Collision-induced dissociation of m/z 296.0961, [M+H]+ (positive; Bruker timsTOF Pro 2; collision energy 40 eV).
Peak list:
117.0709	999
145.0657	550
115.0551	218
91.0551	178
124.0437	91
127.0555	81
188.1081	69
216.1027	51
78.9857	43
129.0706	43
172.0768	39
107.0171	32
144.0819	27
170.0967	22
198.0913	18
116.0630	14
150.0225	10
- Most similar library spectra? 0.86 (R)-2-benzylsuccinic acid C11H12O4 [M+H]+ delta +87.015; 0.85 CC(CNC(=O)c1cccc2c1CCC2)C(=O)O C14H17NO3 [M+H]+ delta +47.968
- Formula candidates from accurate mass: C9H12F3N5O3 (-1.4 ppm), C14H17NO4S (+3.4 ppm), C11H16ClF2N3O2 (-3.7 ppm); 36 CHNOPSFCl formulas within 10 ppm
- Formula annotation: C14H17NO4S
- Ion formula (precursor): C14H18NO4S+
- Mass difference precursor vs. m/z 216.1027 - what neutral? CH4O2S
- Assigned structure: CS(=O)(=O)CCN1C(=O)CC(Cc2ccccc2)C1=O
- So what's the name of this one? 3-benzyl-1-(2-methanesulfonylethyl)pyrrolidine-2,5-dione
